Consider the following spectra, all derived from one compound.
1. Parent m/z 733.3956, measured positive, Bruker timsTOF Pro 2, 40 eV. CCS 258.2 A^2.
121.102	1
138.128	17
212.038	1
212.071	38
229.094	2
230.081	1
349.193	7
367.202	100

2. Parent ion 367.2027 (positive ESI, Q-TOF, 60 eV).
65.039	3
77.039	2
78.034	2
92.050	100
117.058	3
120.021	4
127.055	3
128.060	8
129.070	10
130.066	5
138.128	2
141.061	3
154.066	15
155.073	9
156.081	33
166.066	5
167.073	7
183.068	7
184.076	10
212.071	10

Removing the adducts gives 366.1942 from 733.3956 as [2M+H]+, 366.1954 from 367.2027 as [M+H]+.
FORMULA	C22H26N2O3
FRAGMENTS	from the [2M+H]+ precursor, 367.202 C22H27N2O3+, 349.193 C22H25N2O2+, 212.071 C13H10NO2+, 138.128 C9H16N+
SMILES	O=C(c1cccc(OCc2cccnc2)c1)N1CCC(O)C2CCCCC21
